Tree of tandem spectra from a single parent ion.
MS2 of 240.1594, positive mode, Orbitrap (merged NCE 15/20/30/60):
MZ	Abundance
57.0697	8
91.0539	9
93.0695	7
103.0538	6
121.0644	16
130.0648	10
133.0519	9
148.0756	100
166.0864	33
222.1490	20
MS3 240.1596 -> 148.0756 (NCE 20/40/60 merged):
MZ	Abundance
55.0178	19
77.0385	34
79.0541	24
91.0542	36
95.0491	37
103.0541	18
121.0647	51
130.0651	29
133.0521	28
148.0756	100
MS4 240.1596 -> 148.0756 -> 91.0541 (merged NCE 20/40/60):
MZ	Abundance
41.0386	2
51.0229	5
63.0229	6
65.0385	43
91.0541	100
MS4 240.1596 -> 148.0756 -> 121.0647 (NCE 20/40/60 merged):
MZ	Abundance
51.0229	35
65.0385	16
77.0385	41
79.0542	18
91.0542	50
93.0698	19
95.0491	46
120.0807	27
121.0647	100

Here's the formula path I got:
C13H22NO3+ -(C4H12O2)-> C9H10NO+ -(C2H3NO)-> C7H7+
C13H22NO3+ -(C4H12O2)-> C9H10NO+ -(CHN)-> C8H9O+
ADDUCT: [M+H]+
FORMULA: C13H21NO3
NAME: Salbutamol
SMILES: CC(C)(C)NCC(O)c1ccc(O)c(CO)c1
